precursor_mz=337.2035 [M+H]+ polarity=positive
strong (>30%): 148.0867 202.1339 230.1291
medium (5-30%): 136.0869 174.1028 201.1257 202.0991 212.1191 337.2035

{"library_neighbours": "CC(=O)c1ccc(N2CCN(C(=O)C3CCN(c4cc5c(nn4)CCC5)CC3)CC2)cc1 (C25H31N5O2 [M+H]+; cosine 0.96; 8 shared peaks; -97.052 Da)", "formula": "C20H24N4O", "fragments": "230.1291 C13H16N3O+; 212.1191 C13H14N3+; 202.1339 C12H16N3+; 202.0991 C11H12N3O+; 174.1028 C10H12N3+; 136.0869 C7H10N3+", "rdbe": "11", "name": "1-(6-cyclopropylpyridazin-3-yl)-N-(3-methylphenyl)piperidine-4-carboxamide", "smiles": "C1CC(C(=O)Nc2cccc(C)c2)CCN1c1ccc(C2CC2)nn1", "instrument": "Orbitrap ID-X", "collision_energy": "45% (normalized)"}
